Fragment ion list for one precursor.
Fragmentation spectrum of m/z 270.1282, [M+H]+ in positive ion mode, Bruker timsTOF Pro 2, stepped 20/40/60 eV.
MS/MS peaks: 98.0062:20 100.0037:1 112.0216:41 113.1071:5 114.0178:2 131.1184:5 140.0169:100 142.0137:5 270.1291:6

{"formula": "C12H19N3O2S", "smiles": "O=C(CCc1nccs1)N1CCN(CCO)CC1", "name": "1-[4-(2-hydroxyethyl)piperazin-1-yl]-3-(1,3-thiazol-2-yl)propan-1-one"}
